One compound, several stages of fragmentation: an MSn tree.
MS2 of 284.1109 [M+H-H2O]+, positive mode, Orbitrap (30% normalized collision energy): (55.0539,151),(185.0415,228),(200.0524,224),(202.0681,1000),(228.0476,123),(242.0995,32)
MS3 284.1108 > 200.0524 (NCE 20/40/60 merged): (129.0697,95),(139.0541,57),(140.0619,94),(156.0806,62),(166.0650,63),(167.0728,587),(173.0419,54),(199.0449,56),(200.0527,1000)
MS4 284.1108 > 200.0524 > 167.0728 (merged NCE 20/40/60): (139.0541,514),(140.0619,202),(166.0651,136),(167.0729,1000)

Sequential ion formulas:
C17H18NOS+ -(C5H8O)-> C12H10NS+ -(HS)-> C12H9N+
{"formula": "C17H19NO2S", "smiles": "O=C(CC1CC1)NCC(O)c1ccc(-c2cccs2)cc1"}
